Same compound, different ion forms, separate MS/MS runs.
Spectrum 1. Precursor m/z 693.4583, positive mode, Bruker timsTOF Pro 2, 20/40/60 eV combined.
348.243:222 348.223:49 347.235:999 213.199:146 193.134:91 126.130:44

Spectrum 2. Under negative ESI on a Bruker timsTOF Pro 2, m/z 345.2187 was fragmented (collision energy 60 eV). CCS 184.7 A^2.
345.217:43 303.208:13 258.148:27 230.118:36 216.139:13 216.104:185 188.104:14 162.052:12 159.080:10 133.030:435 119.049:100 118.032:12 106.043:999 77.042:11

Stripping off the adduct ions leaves 346.2255 from 693.4583 as [2M+H]+, 346.2260 from 345.2187 as [M-H]-.
formula: C20H30N2O3
fragments: from the [2M+H]+ precursor, 347.235 C20H31N2O3+; 193.134 C11H17N2O+
smiles: C1COCCN1CCCC1CCN(C(=O)Cc2cccc(O)c2)CC1
